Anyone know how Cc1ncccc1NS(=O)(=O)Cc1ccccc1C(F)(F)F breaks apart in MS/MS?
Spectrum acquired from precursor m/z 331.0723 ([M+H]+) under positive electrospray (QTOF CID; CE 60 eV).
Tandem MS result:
strong (>30%): 108.069 80.050 107.061
medium (5-30%): 109.045 81.057 159.042 91.042 137.017
